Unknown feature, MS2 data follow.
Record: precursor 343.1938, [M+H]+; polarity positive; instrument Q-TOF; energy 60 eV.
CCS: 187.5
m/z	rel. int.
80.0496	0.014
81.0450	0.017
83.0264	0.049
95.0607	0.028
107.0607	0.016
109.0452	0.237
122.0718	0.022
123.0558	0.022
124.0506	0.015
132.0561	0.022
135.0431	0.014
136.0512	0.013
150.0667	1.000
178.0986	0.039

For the [M+H]+ case the neutral comes to 343.1938 - 1.0073 = 342.1865 Da.
formula_candidates=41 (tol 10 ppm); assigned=C19H23FN4O; error=+2.7 ppm; rdbe=10
Reading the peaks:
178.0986 C9H12N3O+, loss of C10H12FN
150.0667 C7H8N3O+, loss of C12H16FN
109.0452 C7H6F+, loss of C12H18N4O; fluorobenzyl
Matched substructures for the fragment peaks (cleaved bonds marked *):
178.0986 *C(=O)Nc1cc(C2CCC2)nn1C
109.0452 *Cc1ccccc1F
Match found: C19H23FN4O / Cn1nc(C2CCC2)cc1NC(=O)N(Cc1ccccc1F)C1CC1
